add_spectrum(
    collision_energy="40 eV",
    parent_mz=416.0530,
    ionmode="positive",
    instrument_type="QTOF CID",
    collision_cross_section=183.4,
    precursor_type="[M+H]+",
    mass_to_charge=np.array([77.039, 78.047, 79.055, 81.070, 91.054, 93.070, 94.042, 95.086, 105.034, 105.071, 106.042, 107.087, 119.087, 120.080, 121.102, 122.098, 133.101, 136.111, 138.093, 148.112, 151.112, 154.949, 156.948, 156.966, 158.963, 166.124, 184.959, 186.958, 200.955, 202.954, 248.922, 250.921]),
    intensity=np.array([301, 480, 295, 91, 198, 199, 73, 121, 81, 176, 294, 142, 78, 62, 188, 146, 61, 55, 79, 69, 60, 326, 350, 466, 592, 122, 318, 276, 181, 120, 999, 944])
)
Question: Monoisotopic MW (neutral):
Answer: 415.0453
Question: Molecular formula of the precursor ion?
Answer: C17H23BrNO4S+
Question: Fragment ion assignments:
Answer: 248.922 C7H6BrO3S+; 156.966 C6H6Br+; 78.047 C6H6+
Question: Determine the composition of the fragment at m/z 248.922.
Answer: C7H6BrO3S+
Question: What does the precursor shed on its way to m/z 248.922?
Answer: C10H17NO
Question: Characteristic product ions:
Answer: 77.039 = phenyl
Question: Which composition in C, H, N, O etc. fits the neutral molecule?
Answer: C17H22BrNO4S
Question: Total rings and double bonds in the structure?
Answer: 7
Question: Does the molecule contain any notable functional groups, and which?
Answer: methoxy; sulfonamide; benzene ring; aryl bromide
Question: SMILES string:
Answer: COc1ccc(Br)cc1S(=O)(=O)N1CC2(CCOCC2)C1C1CC1
